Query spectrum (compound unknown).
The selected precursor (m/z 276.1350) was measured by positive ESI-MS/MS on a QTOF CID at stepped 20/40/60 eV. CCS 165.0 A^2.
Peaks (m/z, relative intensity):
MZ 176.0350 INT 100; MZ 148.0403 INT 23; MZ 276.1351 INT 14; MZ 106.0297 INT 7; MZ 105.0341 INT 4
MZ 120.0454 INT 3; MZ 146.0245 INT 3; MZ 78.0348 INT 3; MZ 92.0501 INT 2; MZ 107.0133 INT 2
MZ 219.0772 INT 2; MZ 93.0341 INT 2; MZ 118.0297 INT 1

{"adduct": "[M+H]+", "formula": "C14H17N3O3", "smiles": "CC1CN(C(=O)c2cccc3c2OCC(=O)N3)CCN1", "name": "8-(3-methylpiperazine-1-carbonyl)-3,4-dihydro-2H-1,4-benzoxazin-3-one"}
